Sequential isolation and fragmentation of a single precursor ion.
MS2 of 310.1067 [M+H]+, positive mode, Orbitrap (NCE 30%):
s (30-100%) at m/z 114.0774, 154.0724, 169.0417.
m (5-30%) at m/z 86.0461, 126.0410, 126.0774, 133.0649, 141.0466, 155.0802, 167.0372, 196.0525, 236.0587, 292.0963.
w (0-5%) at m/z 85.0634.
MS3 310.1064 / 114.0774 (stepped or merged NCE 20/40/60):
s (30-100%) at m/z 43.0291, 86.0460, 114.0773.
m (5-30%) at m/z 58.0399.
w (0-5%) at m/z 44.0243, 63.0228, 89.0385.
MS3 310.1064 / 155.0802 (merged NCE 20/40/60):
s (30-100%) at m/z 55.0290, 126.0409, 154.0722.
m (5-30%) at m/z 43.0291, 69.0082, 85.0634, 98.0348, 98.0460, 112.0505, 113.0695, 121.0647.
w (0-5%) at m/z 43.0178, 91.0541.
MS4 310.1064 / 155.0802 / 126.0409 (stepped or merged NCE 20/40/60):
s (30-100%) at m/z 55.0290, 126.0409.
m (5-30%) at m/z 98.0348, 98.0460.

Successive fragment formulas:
C13H17ClN5O2+, minus C10H9ClO2 gives C3H8N5+
C13H17ClN5O2+, minus C8H8ClO gives C5H9N5O+, minus C2H5 gives C3H4N5O+
Q: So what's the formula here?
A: C13H16ClN5O2
Q: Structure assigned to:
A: 2-(4-chloro-3,5-dimethylphenoxy)-N-(2-ethyl-2H-tetrazol-5-yl)acetamide
Q: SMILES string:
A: CCn1nnc(NC(=O)COc2cc(C)c(Cl)c(C)c2)n1
